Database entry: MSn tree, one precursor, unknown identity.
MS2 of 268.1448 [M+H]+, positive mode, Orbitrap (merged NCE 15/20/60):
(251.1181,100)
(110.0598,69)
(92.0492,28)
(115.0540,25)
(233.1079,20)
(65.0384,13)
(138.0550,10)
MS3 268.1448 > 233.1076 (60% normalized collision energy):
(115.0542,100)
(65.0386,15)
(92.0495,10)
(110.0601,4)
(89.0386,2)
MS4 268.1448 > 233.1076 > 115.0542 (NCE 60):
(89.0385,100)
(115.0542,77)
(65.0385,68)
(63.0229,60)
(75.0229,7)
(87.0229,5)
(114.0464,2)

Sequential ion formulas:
C16H18N3O+ -(H5NO)-> C16H13N2+ -(C7H6N2)-> C9H7+
FORMULA	C16H17N3O
SMILES	Cc1cccc(C(=O)NC2Cc3ccccc3C2N)n1
NAME	N-[(1R,2R)-1-amino-2,3-dihydro-1H-inden-2-yl]-6-methylpyridine-2-carboxamide
